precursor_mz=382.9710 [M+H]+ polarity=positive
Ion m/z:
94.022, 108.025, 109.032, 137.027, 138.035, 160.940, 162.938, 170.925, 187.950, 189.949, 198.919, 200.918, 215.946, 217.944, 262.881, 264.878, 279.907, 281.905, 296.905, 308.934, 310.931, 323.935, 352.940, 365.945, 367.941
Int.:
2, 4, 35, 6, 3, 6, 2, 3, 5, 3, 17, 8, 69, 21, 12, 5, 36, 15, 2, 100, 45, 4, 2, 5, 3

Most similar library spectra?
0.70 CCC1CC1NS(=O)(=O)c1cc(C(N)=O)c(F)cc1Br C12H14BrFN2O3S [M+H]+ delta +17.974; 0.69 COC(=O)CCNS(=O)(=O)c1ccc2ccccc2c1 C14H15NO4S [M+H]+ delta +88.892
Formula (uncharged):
C11H12BrFN2O5S
Key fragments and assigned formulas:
365.945 C11H10BrFNO5S+; 308.934 C8H7BrFN2O3S+; 279.907 C7H4BrFNO3S+; 262.881 C7HBrFO3S+; 215.946 C7H4BrFNO+; 198.919 C7HBrFO+; 187.950 C6H4BrFN+; 108.025 C6H3FN+
What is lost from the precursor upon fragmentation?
H3N (ammonia) to 365.945
Structural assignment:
COC(=O)CCNS(=O)(=O)c1cc(C(N)=O)c(F)cc1Br
MS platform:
Bruker timsTOF Pro 2
Collision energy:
stepped 20/40/60 eV
Collision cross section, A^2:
165.2
